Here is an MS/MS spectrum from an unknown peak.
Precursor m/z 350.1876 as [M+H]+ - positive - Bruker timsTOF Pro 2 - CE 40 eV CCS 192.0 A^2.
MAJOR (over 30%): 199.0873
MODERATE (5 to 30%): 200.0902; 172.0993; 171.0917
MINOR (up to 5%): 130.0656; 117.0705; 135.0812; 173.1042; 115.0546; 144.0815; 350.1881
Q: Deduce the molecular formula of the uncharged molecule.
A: C21H23N3O2
Q: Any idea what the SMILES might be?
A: Cc1cc(C)n(-c2ccc(C(=O)N3CCCC3c3ccc(C)o3)cc2)n1
Q: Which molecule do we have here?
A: 3,5-dimethyl-1-{4-[2-(5-methylfuran-2-yl)pyrrolidine-1-carbonyl]phenyl}-1H-pyrazole
